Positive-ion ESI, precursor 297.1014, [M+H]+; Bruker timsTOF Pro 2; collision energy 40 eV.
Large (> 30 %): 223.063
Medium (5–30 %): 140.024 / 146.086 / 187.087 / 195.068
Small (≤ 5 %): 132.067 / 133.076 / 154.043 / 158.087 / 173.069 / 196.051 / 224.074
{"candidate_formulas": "C10H10F2N8O (-1.5 ppm), C14H17ClN2O3 (+4.6 ppm), C11H19Cl2FN4 (-10.0 ppm); 43 CHNOPSFCl formulas within 10 ppm", "formula": "C14H17ClN2O3", "name": "ethyl 2-{[2-chloro-5-(2-oxopyrrolidin-1-yl)phenyl]amino}acetate", "smiles": "CCOC(=O)CNc1cc(N2CCCC2=O)ccc1Cl"}
